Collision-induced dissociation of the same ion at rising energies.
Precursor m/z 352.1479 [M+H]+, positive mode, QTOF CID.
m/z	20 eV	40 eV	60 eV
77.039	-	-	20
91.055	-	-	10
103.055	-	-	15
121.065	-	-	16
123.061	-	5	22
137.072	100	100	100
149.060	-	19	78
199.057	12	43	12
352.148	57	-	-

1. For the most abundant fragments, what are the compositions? 199.057 C10H9F2O2+, 149.060 C9H9O2+, 121.065 C8H9O+, 103.055 C8H7+
2. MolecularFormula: C17H19F2N3O3
3. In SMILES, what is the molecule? Cc1cc(C(=O)NCc2cc3n(n2)CCCO3)cc(C)c1OC(F)F
